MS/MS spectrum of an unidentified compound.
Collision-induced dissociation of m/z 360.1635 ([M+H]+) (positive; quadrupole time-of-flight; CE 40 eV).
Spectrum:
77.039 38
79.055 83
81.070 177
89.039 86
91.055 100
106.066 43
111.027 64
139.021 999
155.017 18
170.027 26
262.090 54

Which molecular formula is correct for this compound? C20H25NO3S. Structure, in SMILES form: Cc1ccc(S(=O)(=O)c2ccc(CNC3CC(O)C3(C)C)cc2)cc1.
